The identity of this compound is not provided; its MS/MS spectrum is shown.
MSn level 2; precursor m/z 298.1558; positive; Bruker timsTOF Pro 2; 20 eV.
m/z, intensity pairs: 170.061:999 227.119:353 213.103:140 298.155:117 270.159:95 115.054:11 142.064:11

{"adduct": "[M+H]+", "formula": "C17H19N3O2", "smiles": "CC1C(=O)N(C)CCN1C(=O)c1ccc(C2(C#N)CC2)cc1"}
